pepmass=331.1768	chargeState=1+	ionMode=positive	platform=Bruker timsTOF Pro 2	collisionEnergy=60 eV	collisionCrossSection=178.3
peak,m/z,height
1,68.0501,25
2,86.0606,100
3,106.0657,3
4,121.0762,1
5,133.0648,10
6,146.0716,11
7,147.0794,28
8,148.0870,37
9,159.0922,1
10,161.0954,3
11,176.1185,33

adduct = [M+H]+
candidate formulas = C17H22N4O3 (+1.0 ppm), C16H27ClN2O3 (-4.5 ppm), C16H26O7 (+5.1 ppm), C10H27FN6OS2 (+7.1 ppm); 41 CHNOPSFCl formulas within 10 ppm
formula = C17H22N4O3
fragments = 176.1185 C10H14N3+; 148.0870 C8H10N3+; 146.0716 C8H8N3+; 86.0606 C4H8NO+; 68.0501 C4H6N+
smiles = OC1CC(C(=O)Nc2nc3cc(C)ccc3n2CC)N(C(C)=O)C1
